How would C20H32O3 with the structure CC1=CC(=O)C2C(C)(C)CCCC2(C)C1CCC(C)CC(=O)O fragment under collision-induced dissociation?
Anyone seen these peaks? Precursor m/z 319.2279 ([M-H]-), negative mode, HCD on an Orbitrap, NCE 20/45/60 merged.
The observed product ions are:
- BIG PEAKS (30-100%): 319.226 [C20H31O3-]
- MID-SIZE PEAKS (5-30%): 189.128 [C13H17O-]; 205.159 [C14H21O-]; 259.206 [C18H27O-]; 275.237 [C19H31O-]
